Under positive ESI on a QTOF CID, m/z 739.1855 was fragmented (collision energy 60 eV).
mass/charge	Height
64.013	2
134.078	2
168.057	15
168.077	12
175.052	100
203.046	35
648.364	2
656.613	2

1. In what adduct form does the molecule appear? [2M+H]+
2. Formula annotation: C19H16ClN3O3
3. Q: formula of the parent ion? C38H33Cl2N6O6+
4. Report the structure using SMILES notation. O=C(Cn1c(=O)[nH]c2ccccc2c1=O)N1CCc2c(Cl)cccc2C1
